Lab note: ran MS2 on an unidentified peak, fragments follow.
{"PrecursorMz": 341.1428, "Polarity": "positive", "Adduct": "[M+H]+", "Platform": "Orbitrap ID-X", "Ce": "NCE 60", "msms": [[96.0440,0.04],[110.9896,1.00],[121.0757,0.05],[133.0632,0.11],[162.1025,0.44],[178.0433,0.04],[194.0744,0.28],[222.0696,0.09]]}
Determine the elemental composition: C18H20N4OS. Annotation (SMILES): CCCc1nc2cccnc2n1C1CCN(C(=O)c2ccsc2)C1. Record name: 3-{2-PROPYL-3H-IMIDAZO[4,5-B]PYRIDIN-3-YL}-1-(THIOPHENE-3-CARBONYL)PYRROLIDINE.
